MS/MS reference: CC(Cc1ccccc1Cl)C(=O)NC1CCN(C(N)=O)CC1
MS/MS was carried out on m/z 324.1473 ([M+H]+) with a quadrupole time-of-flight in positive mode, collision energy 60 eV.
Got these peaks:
s (above 30% of base peak): 125.016. m (5-30%): 84.081, 127.086, 89.039. w (below 5%): 99.055.
